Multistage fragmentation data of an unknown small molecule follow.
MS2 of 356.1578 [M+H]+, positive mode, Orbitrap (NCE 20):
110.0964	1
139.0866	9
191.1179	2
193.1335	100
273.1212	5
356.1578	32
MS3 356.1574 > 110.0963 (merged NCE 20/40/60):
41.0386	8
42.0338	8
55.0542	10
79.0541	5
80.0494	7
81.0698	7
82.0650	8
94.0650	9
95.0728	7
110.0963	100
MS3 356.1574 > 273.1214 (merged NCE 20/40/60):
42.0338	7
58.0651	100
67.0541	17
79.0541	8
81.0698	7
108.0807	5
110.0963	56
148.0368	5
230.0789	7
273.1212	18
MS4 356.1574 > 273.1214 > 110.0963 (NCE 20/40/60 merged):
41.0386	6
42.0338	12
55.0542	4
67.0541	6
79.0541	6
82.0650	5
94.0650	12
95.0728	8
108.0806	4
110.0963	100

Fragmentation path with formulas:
C17H21F3N3O2+ -(C10H9F3N2O2)-> C7H12N+
C17H21F3N3O2+ -(C4H5NO)-> C13H16F3N2O+ -(C6H4F3NO)-> C7H12N+
Q: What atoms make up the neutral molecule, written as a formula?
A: C17H20F3N3O2
Q: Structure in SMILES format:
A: Cc1cc(CN2CCCC(COc3ncccc3C(F)(F)F)C2)on1
